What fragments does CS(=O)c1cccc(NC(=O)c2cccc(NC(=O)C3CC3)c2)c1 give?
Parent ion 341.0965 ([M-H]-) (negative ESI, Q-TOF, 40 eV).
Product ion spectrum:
# abundant, >30%
165.9969 [C7H4NO2S-] / 326.0730 [C17H14N2O3S-]
# less abundant, 5-30%
134.0257 / 258.0469 [C13H10N2O2S-] / 285.0348 [C14H9N2O3S-] / 293.0932 / 309.0698 [C17H13N2O2S-]
